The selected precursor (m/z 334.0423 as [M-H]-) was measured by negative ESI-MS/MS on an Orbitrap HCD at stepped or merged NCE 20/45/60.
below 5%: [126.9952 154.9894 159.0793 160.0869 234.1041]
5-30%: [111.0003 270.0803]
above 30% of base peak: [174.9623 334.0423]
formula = C15H14ClN3O2S
smiles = Cc1cc2nc(NS(=O)(=O)c3ccc(Cl)cc3)[nH]c2cc1C
